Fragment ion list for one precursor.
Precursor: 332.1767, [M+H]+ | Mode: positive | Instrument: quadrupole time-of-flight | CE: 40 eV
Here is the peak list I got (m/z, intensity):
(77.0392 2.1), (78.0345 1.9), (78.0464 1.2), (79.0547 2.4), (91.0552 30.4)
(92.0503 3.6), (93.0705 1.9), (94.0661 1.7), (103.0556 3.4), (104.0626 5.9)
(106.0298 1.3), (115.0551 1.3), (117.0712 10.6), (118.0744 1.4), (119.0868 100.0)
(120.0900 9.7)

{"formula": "C21H21N3O", "smiles": "CCc1ccc(CN(Cc2cccnc2)C(=O)c2ccccn2)cc1"}
